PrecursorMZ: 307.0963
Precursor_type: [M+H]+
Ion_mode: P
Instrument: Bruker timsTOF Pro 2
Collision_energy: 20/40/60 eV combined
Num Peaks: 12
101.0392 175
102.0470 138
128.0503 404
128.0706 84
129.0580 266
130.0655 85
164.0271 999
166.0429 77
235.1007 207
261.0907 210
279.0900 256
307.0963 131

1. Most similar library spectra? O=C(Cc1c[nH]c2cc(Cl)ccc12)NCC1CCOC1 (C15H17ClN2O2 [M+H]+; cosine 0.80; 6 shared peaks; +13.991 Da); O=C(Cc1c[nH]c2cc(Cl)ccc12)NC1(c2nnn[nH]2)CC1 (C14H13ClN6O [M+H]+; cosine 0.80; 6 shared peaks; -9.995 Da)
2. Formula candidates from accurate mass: C10H16FN4O4P (-1.0 ppm), C14H15ClN4O2 (+2.2 ppm), C16H15FO5 (-4.3 ppm), C8H20Cl2N4O4 (+9.4 ppm); 65 CHNOPSFCl formulas within 10 ppm
3. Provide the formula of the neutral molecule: C14H15ClN4O2
4. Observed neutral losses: CH2O2 (formic acid (or H2O + CO)) to 261.0907
5. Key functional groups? carboxylic acid; tertiary amine; benzene ring; pyrrolidine; aryl chloride
6. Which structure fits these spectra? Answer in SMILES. O=C(O)C1CCCN1Cc1cn(-c2ccc(Cl)cc2)nn1
